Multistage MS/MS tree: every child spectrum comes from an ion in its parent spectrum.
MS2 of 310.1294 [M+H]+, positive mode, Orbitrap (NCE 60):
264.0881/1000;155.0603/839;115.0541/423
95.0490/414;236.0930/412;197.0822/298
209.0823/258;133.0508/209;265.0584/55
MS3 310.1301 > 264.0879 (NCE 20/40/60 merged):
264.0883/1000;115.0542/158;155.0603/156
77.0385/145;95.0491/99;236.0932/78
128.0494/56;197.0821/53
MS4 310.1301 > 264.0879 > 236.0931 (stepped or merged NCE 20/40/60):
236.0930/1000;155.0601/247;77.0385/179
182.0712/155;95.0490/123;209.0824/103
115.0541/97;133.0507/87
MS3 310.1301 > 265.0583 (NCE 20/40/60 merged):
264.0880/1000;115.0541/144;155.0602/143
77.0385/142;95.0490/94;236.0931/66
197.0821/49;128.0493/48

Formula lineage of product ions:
C16H16N5O2+ -(C2H6O)-> C14H10N5O+ -(CO)-> C13H10N5+
C16H16N5O2+ -(C3H9)-> C13H7N5O2+
- Predicted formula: C16H15N5O2
- Annotation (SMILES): CCOC(=O)c1cnn(-c2ccc(-c3ccccc3)nn2)c1N
